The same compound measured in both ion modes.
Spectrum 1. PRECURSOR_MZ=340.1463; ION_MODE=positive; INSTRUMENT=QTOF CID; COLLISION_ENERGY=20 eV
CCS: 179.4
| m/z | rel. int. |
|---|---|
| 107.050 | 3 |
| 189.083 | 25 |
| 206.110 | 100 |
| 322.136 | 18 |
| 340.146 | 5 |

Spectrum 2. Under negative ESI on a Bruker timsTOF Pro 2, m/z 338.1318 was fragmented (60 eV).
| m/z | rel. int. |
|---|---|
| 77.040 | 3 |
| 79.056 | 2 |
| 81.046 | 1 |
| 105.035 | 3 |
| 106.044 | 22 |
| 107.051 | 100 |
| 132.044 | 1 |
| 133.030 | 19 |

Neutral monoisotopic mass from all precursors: 339.1390 from 340.1463 as [M+H]+, 339.1391 from 338.1318 as [M-H]-.
Write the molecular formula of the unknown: C19H18FN3O2. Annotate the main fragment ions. from the [M+H]+ precursor, 322.136 C19H17FN3O+; 206.110 C11H13FN3+; 189.083 C11H10FN2+. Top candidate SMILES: O=C(Cc1ccccc1O)NCCc1ccn(-c2ccc(F)cc2)n1.
